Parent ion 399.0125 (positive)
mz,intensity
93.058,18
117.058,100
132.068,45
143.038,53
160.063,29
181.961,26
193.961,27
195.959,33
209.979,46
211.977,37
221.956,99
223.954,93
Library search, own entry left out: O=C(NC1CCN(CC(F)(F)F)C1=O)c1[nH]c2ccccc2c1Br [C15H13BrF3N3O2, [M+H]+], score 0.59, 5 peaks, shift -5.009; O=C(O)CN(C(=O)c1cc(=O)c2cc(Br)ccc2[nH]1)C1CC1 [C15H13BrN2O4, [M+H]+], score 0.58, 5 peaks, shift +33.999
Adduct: [M+H]+
Which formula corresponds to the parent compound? C14H15BrN4O3S
Enter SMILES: CC1(NC(=O)c2cn(-c3cccc(Br)c3)nn2)CCS(=O)(=O)C1
Which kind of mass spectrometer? Bruker timsTOF Pro 2
CE: 40 eV
Collision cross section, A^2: 186.0
